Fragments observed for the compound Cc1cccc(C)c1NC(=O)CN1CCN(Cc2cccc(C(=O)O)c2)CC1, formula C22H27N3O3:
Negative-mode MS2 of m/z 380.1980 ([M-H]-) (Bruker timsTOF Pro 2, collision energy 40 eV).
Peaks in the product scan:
(120.0817 0.966) C8H10N-; (143.0739 0.140) C10H9N-; (146.0608 0.245) C9H8NO-; (189.1044 0.109) C11H13N2O-; (203.0751 0.038); (244.1449 0.047) C14H18N3O-; (318.1840 0.054); (318.1966 0.303) C21H24N3-; (318.2064 0.053); (319.2115 0.050); (336.2078 1.000) C21H26N3O-.
CCS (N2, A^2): 218.1
